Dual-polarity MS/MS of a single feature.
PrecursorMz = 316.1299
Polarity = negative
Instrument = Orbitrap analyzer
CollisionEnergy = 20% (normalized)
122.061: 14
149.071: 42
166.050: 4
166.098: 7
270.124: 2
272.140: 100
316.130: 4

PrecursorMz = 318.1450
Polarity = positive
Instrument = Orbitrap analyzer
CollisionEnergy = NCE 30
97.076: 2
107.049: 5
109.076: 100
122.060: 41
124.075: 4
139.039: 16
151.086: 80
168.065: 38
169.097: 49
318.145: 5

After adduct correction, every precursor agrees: 317.1372 from 316.1299 as [M-H]-; 317.1377 from 318.1450 as [M+H]+.
FORMULA: C16H19N3O4
FRAGMENTS: from the [M-H]- precursor, 272.140 C15H18N3O2-, 166.098 C8H12N3O-, 166.050 C8H8NO3-, 149.071 C8H9N2O-, 122.061 C7H8NO-
SMILES: Cc1nn(C)cc1CCC(=O)N1CCc2occc2C1C(=O)O
